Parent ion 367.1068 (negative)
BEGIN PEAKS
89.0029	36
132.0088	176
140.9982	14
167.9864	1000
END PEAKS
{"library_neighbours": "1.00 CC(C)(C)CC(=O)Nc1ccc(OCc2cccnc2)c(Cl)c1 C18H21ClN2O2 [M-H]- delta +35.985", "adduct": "[M-H]-", "candidate_formulas": "C17H21ClN2O5 (+0.5 ppm), C12H23F3O7S (+6.6 ppm), C12H19ClF2N6O3 (-9.4 ppm); 122 CHNOPSFCl formulas within 10 ppm", "formula": "C17H21ClN2O5", "fragments": "167.9864 C7H3ClNO2-; 132.0088 C7H2NO2-; 89.0029 C6HO-", "smiles": "CCC(=O)N1CCCCC1C(=O)Nc1ccc(OCC(=O)O)c(Cl)c1", "instrument": "Bruker timsTOF Pro 2", "collision_energy": "60 eV", "ccs": "191.1"}
